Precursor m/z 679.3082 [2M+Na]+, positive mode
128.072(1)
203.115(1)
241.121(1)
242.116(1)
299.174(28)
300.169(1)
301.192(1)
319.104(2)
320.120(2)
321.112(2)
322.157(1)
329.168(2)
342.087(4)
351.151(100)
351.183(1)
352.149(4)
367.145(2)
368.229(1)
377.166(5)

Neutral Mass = 328.1598
Formula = C16H22F2N2O3
Groups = urea, benzene ring, piperidine, aryl fluoride
Name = N-[2-(3,4-difluorophenoxy)ethyl]-4-ethoxypiperidine-1-carboxamide
Smiles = CCOC1CCN(C(=O)NCCOc2ccc(F)c(F)c2)CC1
Instrument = Bruker timsTOF Pro 2
Collision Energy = stepped 20/40/60 eV
Ccs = 255.1
